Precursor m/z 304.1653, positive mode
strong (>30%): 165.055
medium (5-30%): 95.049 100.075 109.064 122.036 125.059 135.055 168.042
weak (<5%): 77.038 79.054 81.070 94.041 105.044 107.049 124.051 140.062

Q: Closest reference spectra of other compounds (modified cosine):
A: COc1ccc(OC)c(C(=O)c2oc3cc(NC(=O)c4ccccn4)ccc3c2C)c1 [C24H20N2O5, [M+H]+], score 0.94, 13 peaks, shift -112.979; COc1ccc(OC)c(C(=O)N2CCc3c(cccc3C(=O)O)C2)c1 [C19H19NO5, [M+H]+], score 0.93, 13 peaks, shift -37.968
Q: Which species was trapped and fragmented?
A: [M+H]+
Q: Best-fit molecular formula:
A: C16H21N3O3
Q: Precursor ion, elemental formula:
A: C16H22N3O3+
Q: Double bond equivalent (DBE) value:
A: 8
Q: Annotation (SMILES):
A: c1(OC)ccc(OC)cc1C(=O)Nc1cc(C)nn1C(C)C
Q: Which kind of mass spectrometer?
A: Orbitrap ID-X
Q: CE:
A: NCE 60
